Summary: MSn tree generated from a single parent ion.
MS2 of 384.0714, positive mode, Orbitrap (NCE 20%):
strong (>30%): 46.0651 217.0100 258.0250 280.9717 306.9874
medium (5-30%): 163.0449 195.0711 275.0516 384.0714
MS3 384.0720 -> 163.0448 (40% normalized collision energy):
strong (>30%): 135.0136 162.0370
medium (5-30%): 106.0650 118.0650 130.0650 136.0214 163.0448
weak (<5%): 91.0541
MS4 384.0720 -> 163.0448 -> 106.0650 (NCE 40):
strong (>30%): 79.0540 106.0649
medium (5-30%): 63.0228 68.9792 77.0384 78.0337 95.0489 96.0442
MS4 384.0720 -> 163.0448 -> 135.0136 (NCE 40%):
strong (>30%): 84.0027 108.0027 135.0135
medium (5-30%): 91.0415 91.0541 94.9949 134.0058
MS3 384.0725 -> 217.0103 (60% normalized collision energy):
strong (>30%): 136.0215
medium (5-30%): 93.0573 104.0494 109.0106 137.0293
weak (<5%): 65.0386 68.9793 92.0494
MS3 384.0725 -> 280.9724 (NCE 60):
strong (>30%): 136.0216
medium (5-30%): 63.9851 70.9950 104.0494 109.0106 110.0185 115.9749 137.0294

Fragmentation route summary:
C12H22N3O5S3+ -(C5H13NO3S)-> C7H9N2O2S2+
C12H22N3O5S3+ -(C5H13NO)-> C7H9N2O4S3+
1. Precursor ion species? [M+H]+
2. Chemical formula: C12H21N3O5S3
3. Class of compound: Organoheterocyclic compounds / Thienothiazines
4. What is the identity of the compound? Brinzolamide
5. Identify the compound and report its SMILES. CCNC1CN(CCCOC)S(=O)(=O)c2sc(S(N)(=O)=O)cc21
